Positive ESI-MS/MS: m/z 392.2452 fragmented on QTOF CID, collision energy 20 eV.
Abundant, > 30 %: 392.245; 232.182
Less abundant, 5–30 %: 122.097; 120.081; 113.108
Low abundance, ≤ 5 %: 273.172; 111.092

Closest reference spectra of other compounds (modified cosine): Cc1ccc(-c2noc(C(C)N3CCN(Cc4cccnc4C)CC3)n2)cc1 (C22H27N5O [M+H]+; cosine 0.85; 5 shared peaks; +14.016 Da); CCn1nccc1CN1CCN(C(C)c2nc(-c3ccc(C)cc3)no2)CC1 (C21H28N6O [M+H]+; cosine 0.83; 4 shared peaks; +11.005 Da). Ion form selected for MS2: [M+H]+. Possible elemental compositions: C20H38FNOS2 (+0.1 ppm), C23H29N5O (+1.8 ppm), C19H37NO5S (-3.4 ppm), C22H33NO5 (+5.2 ppm), C21H39Cl2NO (-7.5 ppm); 33 CHNOPSFCl formulas within 10 ppm. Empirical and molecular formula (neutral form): C23H29N5O. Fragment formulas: 232.182 C14H22N3+, 122.097 C8H12N+, 120.081 C8H10N+. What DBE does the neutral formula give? 12. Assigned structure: Cc1ccc(-c2noc(C(C)N3CCN(Cc4ccc(C)nc4C)CC3)n2)cc1.
